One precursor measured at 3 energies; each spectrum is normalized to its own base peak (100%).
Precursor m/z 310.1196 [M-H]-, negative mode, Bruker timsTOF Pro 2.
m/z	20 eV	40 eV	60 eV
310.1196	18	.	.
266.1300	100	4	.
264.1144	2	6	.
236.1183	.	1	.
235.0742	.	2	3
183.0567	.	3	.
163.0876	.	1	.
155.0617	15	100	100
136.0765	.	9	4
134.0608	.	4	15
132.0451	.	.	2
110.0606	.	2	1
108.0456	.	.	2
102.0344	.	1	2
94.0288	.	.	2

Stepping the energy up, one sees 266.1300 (C16H16N3O-) lose its lead to 155.0617 (C10H7N2-).
Q: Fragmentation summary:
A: 266.1300 C16H16N3O-, 155.0617 C10H7N2-
Q: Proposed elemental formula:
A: C17H17N3O3
Q: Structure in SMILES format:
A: c1(-c2ccccc2)ncc(C(=O)N2CCCCC2C(=O)O)cn1
